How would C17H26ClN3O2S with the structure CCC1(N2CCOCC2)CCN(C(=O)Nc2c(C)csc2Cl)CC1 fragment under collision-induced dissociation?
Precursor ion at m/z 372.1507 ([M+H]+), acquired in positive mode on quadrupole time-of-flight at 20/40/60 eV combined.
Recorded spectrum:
>30%:
96.081 [C6H10N+] 285.083 [C13H18ClN2OS+]
5-30%:
88.076 [C4H10NO+] 95.086 [C7H11+] 110.097 [C7H12N+] 138.092 [C8H12NO+] 372.151 [C17H27ClN3O2S+]
<5%:
67.055 [C5H7+] 93.070 [C7H9+] 100.076 [C5H10NO+] 112.113 [C7H14N+]
